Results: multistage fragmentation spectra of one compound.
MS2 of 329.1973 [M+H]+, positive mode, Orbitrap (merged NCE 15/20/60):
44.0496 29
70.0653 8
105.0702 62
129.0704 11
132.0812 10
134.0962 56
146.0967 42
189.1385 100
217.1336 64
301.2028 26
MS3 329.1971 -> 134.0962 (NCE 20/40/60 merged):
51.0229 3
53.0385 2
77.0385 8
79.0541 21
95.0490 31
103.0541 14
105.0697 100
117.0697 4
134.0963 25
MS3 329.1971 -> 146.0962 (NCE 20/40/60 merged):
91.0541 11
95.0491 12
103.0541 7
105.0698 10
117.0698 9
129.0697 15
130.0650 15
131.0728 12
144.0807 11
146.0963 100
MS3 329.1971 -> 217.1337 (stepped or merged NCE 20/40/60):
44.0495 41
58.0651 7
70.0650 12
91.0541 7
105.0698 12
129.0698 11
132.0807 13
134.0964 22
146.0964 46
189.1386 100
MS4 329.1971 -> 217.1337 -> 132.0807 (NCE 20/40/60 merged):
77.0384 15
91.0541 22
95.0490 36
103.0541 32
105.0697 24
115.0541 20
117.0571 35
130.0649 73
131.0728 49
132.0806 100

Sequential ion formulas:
C18H25N4O2+ -(C9H13N3O2)-> C9H12N+
C18H25N4O2+ -(C8H13N3O2)-> C10H12N+
C18H25N4O2+ -(C5H8N2O)-> C13H17N2O+ -(C4H7NO)-> C9H10N+
formula: C18H24N4O2
smiles: CC(C)c1noc(CN2CCCNC(=O)C2Cc2ccccc2)n1
